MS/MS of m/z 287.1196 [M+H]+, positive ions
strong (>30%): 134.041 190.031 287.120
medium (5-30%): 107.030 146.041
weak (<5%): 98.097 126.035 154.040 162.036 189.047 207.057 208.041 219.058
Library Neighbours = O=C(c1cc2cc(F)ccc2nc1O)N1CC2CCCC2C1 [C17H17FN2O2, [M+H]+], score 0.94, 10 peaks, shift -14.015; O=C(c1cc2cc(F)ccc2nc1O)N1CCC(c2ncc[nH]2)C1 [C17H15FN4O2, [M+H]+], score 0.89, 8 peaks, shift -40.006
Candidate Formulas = C11H18F4N2S (-1.3 ppm), C16H15FN2O2 (+2.0 ppm), C14H20FO3P (-3.8 ppm), C12H24Cl2O3 (+7.2 ppm), C11H24ClO4P (+7.9 ppm); 31 CHNOPSFCl formulas within 10 ppm
Formula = C16H15FN2O2
Fragments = 190.031 C10H5FNO2+; 146.041 C9H5FN+; 134.041 C8H5FN+
Name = 3-[(1R,5S)-3-azabicyclo[3.2.0]heptane-3-carbonyl]-6-fluoroquinolin-2-ol
Smiles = O=C(c1cc2cc(F)ccc2nc1O)N1CC2CCC2C1
Instrument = Bruker timsTOF Pro 2
Collision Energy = stepped 20/40/60 eV
Ccs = 163.4
